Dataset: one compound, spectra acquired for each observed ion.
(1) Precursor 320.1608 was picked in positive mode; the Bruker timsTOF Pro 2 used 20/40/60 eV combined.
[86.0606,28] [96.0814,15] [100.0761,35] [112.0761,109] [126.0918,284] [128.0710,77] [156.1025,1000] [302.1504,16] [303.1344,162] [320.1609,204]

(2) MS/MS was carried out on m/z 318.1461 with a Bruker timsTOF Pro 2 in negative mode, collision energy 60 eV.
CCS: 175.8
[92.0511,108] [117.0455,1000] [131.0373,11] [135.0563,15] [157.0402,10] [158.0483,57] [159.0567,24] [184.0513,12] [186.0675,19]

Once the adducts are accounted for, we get 319.1535 from 320.1608 as [M+H]+; 319.1534 from 318.1461 as [M-H]-.
Molecular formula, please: C16H21N3O4. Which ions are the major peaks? from the [M+H]+ precursor, 303.1344 C16H19N2O4+, 156.1025 C8H14NO2+, 128.0710 C6H10NO2+, 126.0918 C7H12NO+, 112.0761 C6H10NO+. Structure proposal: NC(=O)c1ccccc1NC(=O)CN1CCOC2COCCC21.
